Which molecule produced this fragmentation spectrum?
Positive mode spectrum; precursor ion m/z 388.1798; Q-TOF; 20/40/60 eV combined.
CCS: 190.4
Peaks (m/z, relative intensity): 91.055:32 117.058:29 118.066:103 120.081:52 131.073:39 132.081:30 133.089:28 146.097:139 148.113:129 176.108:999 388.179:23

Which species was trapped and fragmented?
[M+H]+
Can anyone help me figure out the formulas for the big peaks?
176.108 C11H14NO+, 148.113 C10H14N+, 146.097 C10H12N+
The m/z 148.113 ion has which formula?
C10H14N+
Single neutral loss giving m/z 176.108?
C10H13ClN2O
Any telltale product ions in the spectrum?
91.055 = benzyl/tropylium
Write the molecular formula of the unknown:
C21H26ClN3O2
Q: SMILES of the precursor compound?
CN(CCC(=O)Nc1cccc(Cl)c1)Cc1ccccc1N1CCOCC1
